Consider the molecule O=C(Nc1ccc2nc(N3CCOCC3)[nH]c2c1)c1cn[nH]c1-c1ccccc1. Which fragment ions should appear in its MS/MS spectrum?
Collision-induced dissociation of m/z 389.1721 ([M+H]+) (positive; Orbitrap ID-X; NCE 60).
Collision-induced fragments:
Big peaks, > 30 %: 171.055 [C10H7N2O+]	219.124 [C11H15N4O+] | Mid-size peaks, 5–30 %: 133.064 [C7H7N3+]	145.076 [C9H9N2+]	161.082 [C8H9N4+]	173.082 [C9H9N4+]	174.090	175.098 [C9H11N4+]	201.077 [C10H9N4O+]	217.109 [C11H13N4O+]	218.117	245.103 [C12H13N4O2+]
